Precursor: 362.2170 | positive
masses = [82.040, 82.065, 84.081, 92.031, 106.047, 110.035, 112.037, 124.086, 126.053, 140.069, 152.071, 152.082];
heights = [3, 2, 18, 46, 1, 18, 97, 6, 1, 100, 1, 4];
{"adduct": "[M+H]+", "candidate_formulas": "C16H26F3N5O (+2.2 ppm), C15H31ClF3N3O (-2.9 ppm), C14H31N7S2 (+4.1 ppm); 27 CHNOPSFCl formulas within 10 ppm", "formula": "C16H26F3N5O", "smiles": "CCCn1cc(NC(=O)N2CCC(CN(CC)CC(F)(F)F)C2)cn1", "instrument": "Bruker timsTOF Pro 2", "collision_energy": "60 eV", "ccs": "183.9"}
